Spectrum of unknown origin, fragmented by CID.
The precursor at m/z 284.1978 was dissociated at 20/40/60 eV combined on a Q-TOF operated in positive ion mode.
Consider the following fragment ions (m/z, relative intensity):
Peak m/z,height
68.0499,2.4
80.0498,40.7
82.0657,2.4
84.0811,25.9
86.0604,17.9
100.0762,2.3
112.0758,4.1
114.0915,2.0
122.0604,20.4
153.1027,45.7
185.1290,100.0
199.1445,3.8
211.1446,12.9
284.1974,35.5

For [M+H]+ the neutral molecule weighs 284.1978 - 1.0073 = 283.1905.
We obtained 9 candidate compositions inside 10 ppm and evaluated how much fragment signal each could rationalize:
C14H25N3O3 +3.3 ppm, 100%
C12H22FN7 -5.5 ppm, 25%
C8H26N7O2P +6.9 ppm, 22%
m/z 185.1290 -> C9H17N2O2+ (from C14H25N3O3); no match within C12H22FN7.
Record: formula C14H25N3O3; mass accuracy +3.3 ppm; RDBE 4; chosen by fragment support.
Fragment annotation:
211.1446 C11H19N2O2+, loss of C3H7NO
185.1290 C9H17N2O2+, loss of C5H9NO
153.1027 C8H13N2O+, loss of C6H13NO2
122.0604 C7H8NO+, loss of C7H18N2O2
86.0604 C4H8NO+, loss of C10H18N2O2
84.0811 C5H10N+, loss of C9H16N2O3
80.0498 C5H6N+, loss of C9H20N2O3
Proposed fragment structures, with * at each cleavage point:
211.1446 *CN1CC(OC)CC1C(=O)N1CCCC1
185.1290 *C1CC(OC)CN1CCC(=O)NC
153.1027 *C1CC(*)N(CCC(=O)NC)C1
122.0604 *CC(*)C(=O)N1CCCC1
Note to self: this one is CNC(=O)CCN1CC(OC)CC1C(=O)N1CCCC1, C14H25N3O3.
